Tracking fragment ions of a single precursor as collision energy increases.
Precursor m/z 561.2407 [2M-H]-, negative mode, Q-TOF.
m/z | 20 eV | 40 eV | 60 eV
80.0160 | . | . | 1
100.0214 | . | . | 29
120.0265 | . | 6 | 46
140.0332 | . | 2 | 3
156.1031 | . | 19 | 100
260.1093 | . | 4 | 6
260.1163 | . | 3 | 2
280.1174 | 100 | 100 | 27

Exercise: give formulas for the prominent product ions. 156.1031 C8H14NO2-, 120.0265 C4H4F2NO-
Give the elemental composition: C12H18F3NO3
Structure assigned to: 2-[1-(4,4,4-trifluorobutanamido)cyclohexyl]acetic acid
Structure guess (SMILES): C(CC(=O)NC1(CC(=O)O)CCCCC1)C(F)(F)F
